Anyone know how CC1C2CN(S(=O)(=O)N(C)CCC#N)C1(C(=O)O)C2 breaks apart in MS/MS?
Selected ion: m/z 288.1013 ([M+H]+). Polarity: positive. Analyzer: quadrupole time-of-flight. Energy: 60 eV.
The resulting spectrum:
m/z intensidad asignación
122.0607 0.23 C7H8NO+
119.0733 0.06
108.0815 0.09 C7H10N+
108.0455 0.17 C6H6NO+
107.0596 0.10
106.0649 0.17 C7H8N+
104.0505 0.17 C7H6N+
96.0809 0.12 C6H10N+
96.0459 0.07 C5H6NO+
94.0655 0.57 C6H8N+
93.0542 0.06
91.0086 0.16 C2H5NOS+
83.0371 0.07 C4H5NO+
81.0702 0.07 C6H9+
81.0579 0.13 C5H7N+
80.0500 1.00 C5H6N+
79.0552 0.25 C6H7+
78.0343 0.16 C5H4N+
77.0395 0.96 C6H5+
65.0385 0.06 C5H5+
